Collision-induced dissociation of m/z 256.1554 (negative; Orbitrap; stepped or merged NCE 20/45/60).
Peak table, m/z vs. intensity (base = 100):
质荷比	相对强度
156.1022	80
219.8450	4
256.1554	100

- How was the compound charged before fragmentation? [M-H]-
- What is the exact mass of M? 257.1627
- Looking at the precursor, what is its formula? C13H22NO4-
- Formula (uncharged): C13H23NO4
- From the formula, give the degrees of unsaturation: 3
- What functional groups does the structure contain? carboxylic acid, carbamate, piperidine
- Structure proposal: CC(C(=O)O)C1CCN(C(=O)OC(C)(C)C)CC1
